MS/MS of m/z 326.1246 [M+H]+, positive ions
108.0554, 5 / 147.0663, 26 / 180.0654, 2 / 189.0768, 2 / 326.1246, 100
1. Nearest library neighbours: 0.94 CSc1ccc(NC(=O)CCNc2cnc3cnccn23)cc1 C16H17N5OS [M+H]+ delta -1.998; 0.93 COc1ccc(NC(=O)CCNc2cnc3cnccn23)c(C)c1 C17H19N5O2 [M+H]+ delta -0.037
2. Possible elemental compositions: C16H15N5O3 (-0.5 ppm), C8H17ClFN9O2 (-1.4 ppm), C11H16ClN9O (+2.1 ppm), C10H16N9O2P (+2.7 ppm); 23 CHNOPSFCl formulas within 5 ppm
3. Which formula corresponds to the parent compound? C16H15N5O3
4. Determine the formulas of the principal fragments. 147.0663 C7H7N4+
5. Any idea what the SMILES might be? O=C(CCNc1cnc2cnccn12)Nc1ccc2c(c1)OCO2
6. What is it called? N-(2H-1,3-BENZODIOXOL-5-YL)-3-({IMIDAZO[1,2-A]PYRAZIN-3-YL}AMINO)PROPANAMIDE
7. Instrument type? Orbitrap ID-X
8. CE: NCE 20
